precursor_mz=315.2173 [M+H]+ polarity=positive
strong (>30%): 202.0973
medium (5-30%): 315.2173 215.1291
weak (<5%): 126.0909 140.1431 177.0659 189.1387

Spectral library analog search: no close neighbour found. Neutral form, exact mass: 314.2107. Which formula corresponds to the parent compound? C18H26N4O. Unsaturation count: 8. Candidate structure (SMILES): c1cn2cc(C(=O)NCCN(C)C3CCCCC3)nc2cc1C. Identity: N-{2-[cyclohexyl(methyl)amino]ethyl}-7-methylimidazo[1,2-a]pyridine-2-carboxamide. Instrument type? Orbitrap ID-X. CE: NCE 30%.
